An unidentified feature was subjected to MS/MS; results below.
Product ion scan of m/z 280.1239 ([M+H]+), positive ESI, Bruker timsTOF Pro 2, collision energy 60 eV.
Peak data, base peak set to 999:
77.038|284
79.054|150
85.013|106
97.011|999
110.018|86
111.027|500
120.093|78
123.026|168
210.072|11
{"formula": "C12H17N5OS", "name": "N-[2,2-dimethyl-1-(thiophen-2-yl)propyl]-2-(1H-1,2,3,4-tetrazol-1-yl)acetamide", "smiles": "CC(C)(C)C(NC(=O)Cn1cnnn1)c1cccs1"}
